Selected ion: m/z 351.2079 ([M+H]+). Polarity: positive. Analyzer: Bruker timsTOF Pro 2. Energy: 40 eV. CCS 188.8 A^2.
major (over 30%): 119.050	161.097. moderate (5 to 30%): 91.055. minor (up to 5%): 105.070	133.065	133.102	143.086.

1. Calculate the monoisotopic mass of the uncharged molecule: 350.1994
2. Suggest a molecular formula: C22H26N2O2
3. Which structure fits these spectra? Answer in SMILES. CC1(C)Cc2cccc(CNCc3cccc(N4CCCC4=O)c3)c2O1
